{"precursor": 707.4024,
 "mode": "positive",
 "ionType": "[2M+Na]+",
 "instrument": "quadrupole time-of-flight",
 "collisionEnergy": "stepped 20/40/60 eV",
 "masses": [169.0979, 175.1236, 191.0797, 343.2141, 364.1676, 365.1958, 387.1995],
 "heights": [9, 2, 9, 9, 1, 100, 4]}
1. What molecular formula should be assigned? C19H26N4O2
2. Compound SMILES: C(#N)c1ccc(CN(C(=O)NCCC(=O)N2CCCC2)C(C)C)cc1
3. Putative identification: 1-[(4-cyanophenyl)methyl]-3-[3-oxo-3-(pyrrolidin-1-yl)propyl]-1-(propan-2-yl)urea
